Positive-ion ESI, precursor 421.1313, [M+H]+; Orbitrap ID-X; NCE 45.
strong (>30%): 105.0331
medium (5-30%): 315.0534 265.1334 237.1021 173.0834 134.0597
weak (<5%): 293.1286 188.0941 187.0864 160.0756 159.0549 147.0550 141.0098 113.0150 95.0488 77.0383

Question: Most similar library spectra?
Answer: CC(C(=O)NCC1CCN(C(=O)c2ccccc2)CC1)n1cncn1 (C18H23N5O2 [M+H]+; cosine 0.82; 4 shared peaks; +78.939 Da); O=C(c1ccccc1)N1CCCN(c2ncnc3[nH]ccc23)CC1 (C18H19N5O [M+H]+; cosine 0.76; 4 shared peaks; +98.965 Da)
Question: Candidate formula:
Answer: C24H21ClN2O3
Question: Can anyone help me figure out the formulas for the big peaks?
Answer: 237.1021 C15H13N2O+, 134.0597 C8H8NO+, 105.0331 C7H5O+
Question: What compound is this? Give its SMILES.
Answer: O=C(COc1ccc(Cl)cc1)Nc1ccc2c(c1)N(C(=O)c1ccccc1)CCC2
